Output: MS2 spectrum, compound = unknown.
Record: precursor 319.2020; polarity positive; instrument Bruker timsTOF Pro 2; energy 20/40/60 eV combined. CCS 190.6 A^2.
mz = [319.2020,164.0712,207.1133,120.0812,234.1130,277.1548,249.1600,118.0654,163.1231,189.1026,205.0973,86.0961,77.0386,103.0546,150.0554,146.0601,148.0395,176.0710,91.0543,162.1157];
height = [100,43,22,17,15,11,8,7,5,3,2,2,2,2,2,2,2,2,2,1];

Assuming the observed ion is [M+H]+, M is 319.2020 - 1.0073 = 318.1947 Da.
The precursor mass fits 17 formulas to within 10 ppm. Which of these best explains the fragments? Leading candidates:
C11H26N8OS -1.0 ppm, 91%
C18H26N2O3 +1.2 ppm, 100%
C13H27ClN6O +3.9 ppm, 74%
On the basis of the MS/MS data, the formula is C18H26N2O3 (+1.2 ppm; 7 rings and double bonds).
Can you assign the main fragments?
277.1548 C15H21N2O3+, loss of propene (C3H6)
234.1130 C13H16NO3+, loss of C5H11N
207.1133 C11H15N2O2+, loss of C7H12O
164.0712 C9H10NO2+, loss of C9H17NO
120.0812 C8H10N+, loss of C10H17NO3
The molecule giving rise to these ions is CC(C)N1CCN(c2ccc(C(=O)OC3CCOC3)cc2)CC1 (C18H26N2O3).
